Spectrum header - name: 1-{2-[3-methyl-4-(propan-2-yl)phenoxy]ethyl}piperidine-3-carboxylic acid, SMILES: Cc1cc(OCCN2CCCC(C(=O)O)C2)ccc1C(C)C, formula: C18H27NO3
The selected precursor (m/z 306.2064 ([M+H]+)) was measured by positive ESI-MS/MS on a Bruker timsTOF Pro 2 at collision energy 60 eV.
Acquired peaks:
67.055; 8
68.050; 8
70.066; 9
77.039; 19
79.055; 17
80.051; 10
81.071; 9
82.066; 58
84.081; 51
91.055; 34
94.066; 8
96.081; 40
99.045; 8
105.070; 42
108.081; 13
110.097; 100
115.055; 17
117.070; 9
135.081; 11
156.102; 22
CCS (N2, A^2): 180.5
